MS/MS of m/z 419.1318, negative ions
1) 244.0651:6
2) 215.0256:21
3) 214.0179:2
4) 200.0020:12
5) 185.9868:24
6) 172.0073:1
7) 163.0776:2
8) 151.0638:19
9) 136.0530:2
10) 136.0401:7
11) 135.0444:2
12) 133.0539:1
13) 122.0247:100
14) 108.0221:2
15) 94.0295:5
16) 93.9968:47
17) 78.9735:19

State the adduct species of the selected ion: [M-H]-
Formula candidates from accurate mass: C17H28N2O6S2 (+0.5 ppm), C11H27ClFN8O2PS (+0.7 ppm), C18H26F6S2 (+2.5 ppm), C12H26ClFN6O5S (+7.8 ppm), C10H20F4N10O2S (-8.8 ppm); 199 CHNOPSFCl formulas within 10 ppm
Determine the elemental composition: C17H28N2O6S2
Propose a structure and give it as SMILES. CCOc1ccc(S(=O)(=O)NC2CCCCC2NS(C)(=O)=O)cc1OCC
Instrument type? Bruker timsTOF Pro 2
CE: 60 eV
CCS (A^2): 197.5
